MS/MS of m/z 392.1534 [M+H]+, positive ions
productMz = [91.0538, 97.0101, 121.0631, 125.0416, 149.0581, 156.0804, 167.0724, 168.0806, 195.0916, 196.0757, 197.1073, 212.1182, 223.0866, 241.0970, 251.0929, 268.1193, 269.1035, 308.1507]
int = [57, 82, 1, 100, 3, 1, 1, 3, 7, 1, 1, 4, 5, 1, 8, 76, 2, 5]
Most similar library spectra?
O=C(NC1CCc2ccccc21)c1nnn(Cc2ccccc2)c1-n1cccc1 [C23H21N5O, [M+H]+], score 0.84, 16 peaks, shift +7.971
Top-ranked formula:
C21H21N5OS
Assigned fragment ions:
268.1193 C14H14N5O+, 251.0929 C14H11N4O+, 125.0416 C7H9S+, 97.0101 C5H5S+, 91.0538 C7H7+
Structurally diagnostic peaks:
91.0538 = benzyl/tropylium
Elucidated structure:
O=C(NC(CC)c1cccs1)c1nnn(Cc2ccccc2)c1-n1cccc1
Instrument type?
Orbitrap ID-X
CE:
merged NCE 15/20/60
